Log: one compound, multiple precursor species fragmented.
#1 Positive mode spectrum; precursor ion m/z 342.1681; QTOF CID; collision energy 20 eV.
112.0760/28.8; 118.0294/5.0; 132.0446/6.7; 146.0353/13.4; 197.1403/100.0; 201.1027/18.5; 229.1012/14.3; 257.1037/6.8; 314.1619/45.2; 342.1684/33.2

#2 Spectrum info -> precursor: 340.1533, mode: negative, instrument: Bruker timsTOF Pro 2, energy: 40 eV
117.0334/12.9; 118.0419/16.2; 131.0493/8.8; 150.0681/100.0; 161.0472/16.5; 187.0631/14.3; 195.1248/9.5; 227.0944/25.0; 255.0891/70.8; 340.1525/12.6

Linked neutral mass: 341.1608 from 342.1681 as [M+H]+; 341.1606 from 340.1533 as [M-H]-
{"formula": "C16H19N7O2", "fragments": "from the [M+H]+ precursor, 197.1403 C9H17N4O+; 146.0353 C7H4N3O+; 118.0294 C7H4NO+; 112.0760 C6H10NO+", "smiles": "CN(C)c1noc(C2CCN(C(=O)c3cccc4nn[nH]c34)CC2)n1"}
